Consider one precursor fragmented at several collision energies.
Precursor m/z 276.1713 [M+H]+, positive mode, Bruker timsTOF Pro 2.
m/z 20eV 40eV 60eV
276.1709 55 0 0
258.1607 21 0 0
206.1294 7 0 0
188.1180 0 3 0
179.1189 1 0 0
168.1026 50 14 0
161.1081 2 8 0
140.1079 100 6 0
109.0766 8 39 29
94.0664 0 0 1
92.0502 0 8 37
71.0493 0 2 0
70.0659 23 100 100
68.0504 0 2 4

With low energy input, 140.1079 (C8H14NO+) is the prominent product ion; with high energy input, 70.0659 (C4H8N+) is.
What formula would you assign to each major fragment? 258.1607 C15H20N3O+; 168.1026 C9H14NO2+; 140.1079 C8H14NO+; 109.0766 C6H9N2+; 92.0502 C6H6N+; 70.0659 C4H8N+
What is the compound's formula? C15H21N3O2
Identified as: 1-butanoyl-N-(6-methylpyridin-2-yl)pyrrolidine-2-carboxamide
Resolved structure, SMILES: CCCC(=O)N1CCCC1C(=O)Nc1cccc(C)n1
